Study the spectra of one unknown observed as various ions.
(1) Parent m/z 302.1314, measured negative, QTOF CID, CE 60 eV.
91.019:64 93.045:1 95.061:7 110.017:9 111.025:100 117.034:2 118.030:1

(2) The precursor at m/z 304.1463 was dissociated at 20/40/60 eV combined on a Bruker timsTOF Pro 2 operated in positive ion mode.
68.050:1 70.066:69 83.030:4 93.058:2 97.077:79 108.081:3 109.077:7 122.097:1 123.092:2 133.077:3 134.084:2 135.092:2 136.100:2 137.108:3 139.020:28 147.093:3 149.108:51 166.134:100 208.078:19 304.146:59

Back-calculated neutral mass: 303.1387 from 302.1314 as [M-H]-, 303.1390 from 304.1463 as [M+H]+.
1. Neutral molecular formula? C16H18FN3O2
2. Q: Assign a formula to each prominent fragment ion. from the [M-H]- precursor, 111.025 C6H4FO-; 95.061 C5H7N2-; 91.019 C6H3O-
3. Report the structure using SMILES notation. Cc1c(C2CCCN2C(=O)c2c(O)cccc2F)cnn1C
